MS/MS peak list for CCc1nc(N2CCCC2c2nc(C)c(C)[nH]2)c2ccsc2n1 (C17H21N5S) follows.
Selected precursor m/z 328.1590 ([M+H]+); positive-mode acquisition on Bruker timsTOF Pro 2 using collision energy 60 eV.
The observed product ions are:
strong (>30%): 149.108 [C9H13N2+] 134.084 [C8H10N2+]
medium (5-30%): 163.033 [C8H7N2S+] 133.077 [C8H9N2+] 147.092 [C9H11N2+] 135.002 [C6H3N2S+] 70.066 [C4H8N+] 109.076 [C6H9N2+] 80.050 [C5H6N+]
weak (<5%): 97.077 [C5H9N2+] 119.061 [C7H7N2+] 180.059 [C8H10N3S+]
Collision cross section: 178.5
